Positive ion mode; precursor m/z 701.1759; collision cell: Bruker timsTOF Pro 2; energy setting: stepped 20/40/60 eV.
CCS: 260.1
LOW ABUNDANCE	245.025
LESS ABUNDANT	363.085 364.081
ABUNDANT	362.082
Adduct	[2M+Na]+
Formula	C19H17NO3S
Fragments	362.082 C19H17NNaO3S+
Name	1-[(4-methoxynaphthalen-1-yl)sulfonyl]-2,3-dihydro-1H-indole
Smiles	COc1ccc(S(=O)(=O)N2CCc3ccccc32)c2ccccc12
